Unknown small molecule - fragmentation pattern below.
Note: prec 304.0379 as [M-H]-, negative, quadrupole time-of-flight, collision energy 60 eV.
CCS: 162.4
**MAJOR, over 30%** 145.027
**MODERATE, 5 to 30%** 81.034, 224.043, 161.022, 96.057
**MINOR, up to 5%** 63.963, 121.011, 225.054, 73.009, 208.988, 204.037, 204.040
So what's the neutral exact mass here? 305.0446. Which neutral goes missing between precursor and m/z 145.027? C4H5N3O2S. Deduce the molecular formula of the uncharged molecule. C11H10F3N3O2S. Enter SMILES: Cn1ccc(NS(=O)(=O)c2ccc(C(F)(F)F)cc2)n1.
